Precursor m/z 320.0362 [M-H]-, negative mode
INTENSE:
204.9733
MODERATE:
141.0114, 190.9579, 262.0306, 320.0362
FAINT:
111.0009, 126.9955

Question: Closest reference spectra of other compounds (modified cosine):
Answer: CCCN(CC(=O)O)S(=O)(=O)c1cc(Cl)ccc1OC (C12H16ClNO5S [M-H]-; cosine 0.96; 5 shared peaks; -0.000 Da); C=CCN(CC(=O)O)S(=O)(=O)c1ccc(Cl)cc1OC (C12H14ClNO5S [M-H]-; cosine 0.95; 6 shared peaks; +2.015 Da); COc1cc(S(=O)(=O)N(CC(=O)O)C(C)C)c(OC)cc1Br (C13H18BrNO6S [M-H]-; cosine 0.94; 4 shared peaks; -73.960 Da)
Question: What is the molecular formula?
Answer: C12H16ClNO5S
Question: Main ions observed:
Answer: 262.0306 C10H13ClNO3S-, 204.9733 C7H6ClO3S-, 190.9579 C6H4ClO3S-, 141.0114 C7H6ClO-
Question: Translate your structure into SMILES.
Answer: S(=O)(=O)(c1ccc(Cl)cc1OC)N(CCC)CC(=O)O
Question: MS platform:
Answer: Bruker timsTOF Pro 2
Question: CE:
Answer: stepped 20/40/60 eV
Question: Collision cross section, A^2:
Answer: 167.4
